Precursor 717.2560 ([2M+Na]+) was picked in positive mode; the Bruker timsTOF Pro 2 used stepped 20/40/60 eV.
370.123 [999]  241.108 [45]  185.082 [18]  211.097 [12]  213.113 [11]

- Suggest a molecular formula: C19H19F2NO3
